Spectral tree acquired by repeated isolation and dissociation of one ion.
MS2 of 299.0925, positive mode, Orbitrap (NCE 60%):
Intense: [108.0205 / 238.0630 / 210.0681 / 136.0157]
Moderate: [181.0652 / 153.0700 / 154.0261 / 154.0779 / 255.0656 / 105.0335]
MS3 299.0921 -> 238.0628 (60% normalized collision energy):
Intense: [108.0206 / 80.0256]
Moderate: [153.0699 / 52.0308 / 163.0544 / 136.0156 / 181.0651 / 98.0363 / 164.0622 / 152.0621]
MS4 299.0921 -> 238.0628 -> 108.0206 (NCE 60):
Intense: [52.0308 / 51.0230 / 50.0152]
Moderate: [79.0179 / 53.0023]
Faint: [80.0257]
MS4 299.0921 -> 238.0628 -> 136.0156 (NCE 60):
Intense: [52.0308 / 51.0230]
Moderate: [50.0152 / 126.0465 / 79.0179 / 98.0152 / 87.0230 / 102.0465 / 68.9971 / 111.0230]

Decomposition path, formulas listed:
C17H15O5+ -(C2H5O2)-> C15H10O3+
Adduct: [M+H]+
Formula: C17H14O5
Smiles: COc1cc2oc(-c3ccccc3)cc(=O)c2c(O)c1OC
Name: Mosloflavone
Reported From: Muntingia calabura, Mosla soochowensis, Mosla soochouensis, among others
